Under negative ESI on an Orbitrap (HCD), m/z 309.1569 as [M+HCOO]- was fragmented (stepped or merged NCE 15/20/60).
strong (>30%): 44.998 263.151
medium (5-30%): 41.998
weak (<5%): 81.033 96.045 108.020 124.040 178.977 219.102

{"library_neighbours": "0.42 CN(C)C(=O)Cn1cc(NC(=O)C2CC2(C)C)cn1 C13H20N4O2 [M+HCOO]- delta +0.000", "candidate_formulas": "C13H20N4O2 (+0.3 ppm), C13H28OS2 (+2.0 ppm), C10H21FN4O3 (-4.1 ppm); 4 CHNOPSFCl formulas within 5 ppm", "formula": "C13H20N4O2", "precursor_ion": "C14H21N4O4-", "diagnostic_ions": "41.998 = cyanate", "groups": "amide; lactam; pyrazole", "smiles": "CC(C)Cn1cc(NC(=O)C2CCNC(=O)C2)cn1"}
